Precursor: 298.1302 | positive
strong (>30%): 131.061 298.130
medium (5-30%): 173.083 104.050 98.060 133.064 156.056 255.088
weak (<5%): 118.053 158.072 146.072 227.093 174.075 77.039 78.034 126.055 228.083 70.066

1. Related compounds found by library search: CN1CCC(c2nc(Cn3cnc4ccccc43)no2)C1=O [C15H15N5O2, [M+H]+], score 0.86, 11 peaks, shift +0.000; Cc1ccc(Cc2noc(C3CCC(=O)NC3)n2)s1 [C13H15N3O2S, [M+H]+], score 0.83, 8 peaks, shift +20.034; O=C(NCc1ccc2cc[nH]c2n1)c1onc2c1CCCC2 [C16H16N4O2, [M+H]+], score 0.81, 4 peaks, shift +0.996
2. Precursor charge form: [M+H]+
3. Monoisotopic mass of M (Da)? 297.1226
4. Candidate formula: C15H15N5O2
5. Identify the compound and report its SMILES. c1[nH]c2ncccc2c1Cc1noc(C2CC(=O)N(C)C2)n1
6. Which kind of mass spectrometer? Bruker timsTOF Pro 2
7. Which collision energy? 20/40/60 eV combined
8. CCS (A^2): 167.5
